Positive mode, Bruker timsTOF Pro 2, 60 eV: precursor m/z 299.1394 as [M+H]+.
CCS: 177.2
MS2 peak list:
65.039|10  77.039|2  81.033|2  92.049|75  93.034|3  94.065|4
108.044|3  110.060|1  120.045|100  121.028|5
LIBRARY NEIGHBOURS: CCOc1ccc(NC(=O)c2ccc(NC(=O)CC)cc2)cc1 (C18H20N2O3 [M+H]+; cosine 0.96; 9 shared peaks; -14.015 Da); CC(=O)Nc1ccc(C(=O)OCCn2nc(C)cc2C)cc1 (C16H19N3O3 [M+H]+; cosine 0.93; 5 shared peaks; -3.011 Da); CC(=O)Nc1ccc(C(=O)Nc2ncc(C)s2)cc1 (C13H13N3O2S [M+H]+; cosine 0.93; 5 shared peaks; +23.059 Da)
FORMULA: C17H18N2O3
SMILES: CCOc1ccc(NC(=O)c2ccc(NC(C)=O)cc2)cc1
